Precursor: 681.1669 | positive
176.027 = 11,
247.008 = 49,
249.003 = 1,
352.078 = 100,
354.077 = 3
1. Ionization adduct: [2M+Na]+
2. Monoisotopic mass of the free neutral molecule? 329.0886
3. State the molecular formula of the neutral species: C18H16FNO2S
4. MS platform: Bruker timsTOF Pro 2
5. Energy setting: 40 eV
6. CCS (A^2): 246.8
